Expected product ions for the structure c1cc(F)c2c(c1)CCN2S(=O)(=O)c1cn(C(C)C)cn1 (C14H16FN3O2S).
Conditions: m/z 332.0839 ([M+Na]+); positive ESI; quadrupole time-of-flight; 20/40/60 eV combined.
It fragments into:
dominant [>30%]: 132.0666,133.0745,332.0850. intermediate [5-30%]: 159.0450,196.0298,197.0328,197.0387. minor [<5%]: 123.0246.
